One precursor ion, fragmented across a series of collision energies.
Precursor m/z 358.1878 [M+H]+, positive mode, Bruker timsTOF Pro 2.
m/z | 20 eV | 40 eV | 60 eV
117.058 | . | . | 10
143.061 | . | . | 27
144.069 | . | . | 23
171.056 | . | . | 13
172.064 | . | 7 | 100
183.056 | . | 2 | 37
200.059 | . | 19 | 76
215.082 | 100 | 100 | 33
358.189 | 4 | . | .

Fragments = 215.082 C12H11N2O2+, 183.056 C11H7N2O+, 171.056 C10H7N2O+, 144.069 C9H8N2+, 143.061 C9H7N2+
Formula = C18H23N5O3
Smiles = COc1ccccc1-n1ncc(C(=O)N2CCN(CC(N)=O)CC2)c1C
Name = 2-{4-[1-(2-methoxyphenyl)-5-methyl-1H-pyrazole-4-carbonyl]piperazin-1-yl}acetamide
